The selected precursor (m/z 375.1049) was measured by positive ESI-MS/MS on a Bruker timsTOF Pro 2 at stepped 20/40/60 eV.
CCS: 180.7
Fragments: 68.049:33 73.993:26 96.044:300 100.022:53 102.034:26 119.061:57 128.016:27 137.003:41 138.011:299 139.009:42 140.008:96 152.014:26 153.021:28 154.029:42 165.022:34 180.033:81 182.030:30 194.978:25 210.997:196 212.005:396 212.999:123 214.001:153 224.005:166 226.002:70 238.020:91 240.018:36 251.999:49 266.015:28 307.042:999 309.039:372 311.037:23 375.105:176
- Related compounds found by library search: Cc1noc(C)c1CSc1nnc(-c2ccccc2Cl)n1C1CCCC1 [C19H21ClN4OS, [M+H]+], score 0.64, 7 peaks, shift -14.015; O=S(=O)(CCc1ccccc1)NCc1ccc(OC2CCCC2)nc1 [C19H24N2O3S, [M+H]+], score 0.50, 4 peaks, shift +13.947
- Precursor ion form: [M+H]+
- Candidate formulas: C13H16F2N6O3S (+1.0 ppm), C11H18F4N6S2 (+1.5 ppm), C18H19ClN4OS (+2.2 ppm); 150 CHNOPSFCl formulas within 10 ppm
- Anyone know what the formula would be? C18H19ClN4OS
- Formula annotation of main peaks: 307.042 C13H12ClN4OS+; 238.020 C10H9ClN3S+; 224.005 C9H7ClN3S+; 212.005 C8H7ClN3S+; 96.044 C5H6NO+
- Compound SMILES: C1CCCC1n1c(SCc2cc(C)no2)nnc1-c1ccccc1Cl
